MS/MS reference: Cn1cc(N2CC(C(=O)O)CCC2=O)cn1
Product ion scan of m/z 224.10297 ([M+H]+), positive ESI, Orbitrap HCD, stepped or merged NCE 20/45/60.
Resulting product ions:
42.03371:9 53.03838:2 55.01764:4 56.04926:3 68.04920:2 69.04443:3 80.04916:2 83.06008:5 94.06486:5 110.07102:63 162.06600:2 178.09752:2 224.10295:100
